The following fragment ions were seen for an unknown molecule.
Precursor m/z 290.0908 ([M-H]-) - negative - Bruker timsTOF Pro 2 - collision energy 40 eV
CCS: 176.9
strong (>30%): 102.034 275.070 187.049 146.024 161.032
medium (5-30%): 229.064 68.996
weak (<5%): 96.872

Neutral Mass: 291.0983
Neutral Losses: CH3 (a methyl radical) to 275.070
Formula: C15H12F3N3
Rdbe: 10
Smiles: C(#N)c1ccc(C(C)Nc2ccc(C(F)(F)F)cn2)cc1
